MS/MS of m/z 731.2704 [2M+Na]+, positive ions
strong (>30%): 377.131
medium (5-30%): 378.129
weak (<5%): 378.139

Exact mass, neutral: 354.1416
Formula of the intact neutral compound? C15H17F3N6O
Identify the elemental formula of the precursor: C30H34F6N12NaO2+
Instrument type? Bruker timsTOF Pro 2
CE: 20 eV
Collision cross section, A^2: 258.8
